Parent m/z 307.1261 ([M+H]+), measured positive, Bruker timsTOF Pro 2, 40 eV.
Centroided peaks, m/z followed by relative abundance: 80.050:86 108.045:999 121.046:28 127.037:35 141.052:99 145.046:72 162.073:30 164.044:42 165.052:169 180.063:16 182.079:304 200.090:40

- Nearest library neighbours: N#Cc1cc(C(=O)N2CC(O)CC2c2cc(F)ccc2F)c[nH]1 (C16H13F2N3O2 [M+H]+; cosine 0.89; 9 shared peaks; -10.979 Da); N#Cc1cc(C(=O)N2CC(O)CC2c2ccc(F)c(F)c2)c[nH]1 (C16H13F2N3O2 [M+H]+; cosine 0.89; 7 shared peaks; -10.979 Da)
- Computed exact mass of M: 306.1180
- Formulas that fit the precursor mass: C11H14N8O3 (-0.2 ppm), C18H20ClFO (+0.5 ppm), C16H16F2N2O2 (+2.7 ppm); 40 CHNOPSFCl formulas within 10 ppm
- Which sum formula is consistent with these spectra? C16H16F2N2O2
- Formula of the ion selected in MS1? C16H17F2N2O2+
- Which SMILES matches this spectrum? Cc1cc[nH]c1C(=O)N1CC(O)CC1c1cc(F)ccc1F
- Common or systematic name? 5-(2,5-difluorophenyl)-1-(3-methyl-1H-pyrrole-2-carbonyl)pyrrolidin-3-ol
